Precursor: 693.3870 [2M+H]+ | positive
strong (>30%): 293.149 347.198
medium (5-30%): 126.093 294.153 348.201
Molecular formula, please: C19H26N2O4
Fragment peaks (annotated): 347.198 C19H27N2O4+; 293.149 C15H21N2O4+; 126.093 C7H12NO+
Title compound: N-(1-acetylpiperidin-4-yl)-2-[4-(cyclopropylmethoxy)phenoxy]acetamide
Inferred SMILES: CC(=O)N1CCC(NC(=O)COc2ccc(OCC3CC3)cc2)CC1
Instrument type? Bruker timsTOF Pro 2
Which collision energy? 40 eV
CCS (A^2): 273.1
